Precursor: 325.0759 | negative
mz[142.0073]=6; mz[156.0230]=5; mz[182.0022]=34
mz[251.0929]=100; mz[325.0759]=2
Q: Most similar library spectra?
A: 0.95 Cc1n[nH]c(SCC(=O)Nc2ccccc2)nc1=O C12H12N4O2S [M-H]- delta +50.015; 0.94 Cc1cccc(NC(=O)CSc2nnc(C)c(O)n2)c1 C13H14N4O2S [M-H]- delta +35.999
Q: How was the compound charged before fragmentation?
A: [M-H]-
Q: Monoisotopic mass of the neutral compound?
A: 326.0837
Q: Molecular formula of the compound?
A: C16H14N4O2S
Q: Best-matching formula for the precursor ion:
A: C16H13N4O2S-
Q: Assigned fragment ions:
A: 182.0022 C6H4N3O2S-, 156.0230 C5H6N3OS-
Q: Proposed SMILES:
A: c1c(NC(=O)CSc2nc(=O)c(C)n[nH]2)ccc2ccccc12
Q: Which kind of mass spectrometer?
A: Orbitrap ID-X
Q: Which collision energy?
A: NCE 30
